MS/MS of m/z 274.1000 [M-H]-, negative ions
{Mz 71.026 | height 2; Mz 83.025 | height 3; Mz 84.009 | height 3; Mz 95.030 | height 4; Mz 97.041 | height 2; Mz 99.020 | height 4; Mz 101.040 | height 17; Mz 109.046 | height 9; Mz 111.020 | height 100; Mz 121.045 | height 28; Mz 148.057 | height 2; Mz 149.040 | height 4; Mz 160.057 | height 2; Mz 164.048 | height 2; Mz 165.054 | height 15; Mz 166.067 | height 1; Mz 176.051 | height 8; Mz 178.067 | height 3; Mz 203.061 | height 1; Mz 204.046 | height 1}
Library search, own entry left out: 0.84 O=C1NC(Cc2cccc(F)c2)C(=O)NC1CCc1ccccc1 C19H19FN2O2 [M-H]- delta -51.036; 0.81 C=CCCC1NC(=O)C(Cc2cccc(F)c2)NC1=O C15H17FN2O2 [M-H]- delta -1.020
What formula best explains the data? C14H14FN3O2
Annotate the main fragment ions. 165.054 C7H7N3O2-, 149.040 C9H6FO-, 121.045 C8H6F-, 111.020 C4H3N2O2-, 109.046 C7H6F-, 101.040 C8H5-, 99.020 C3H3N2O2-, 95.030 C6H4F-
Unsaturation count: 9
Write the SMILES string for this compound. N#CCCC1NC(=O)C(Cc2cccc(F)c2)NC1=O
Proposed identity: 3-{5-[(3-fluorophenyl)methyl]-3,6-dioxopiperazin-2-yl}propanenitrile
Which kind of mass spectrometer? Bruker timsTOF Pro 2
Collision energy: 40 eV
Collision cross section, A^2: 160.6
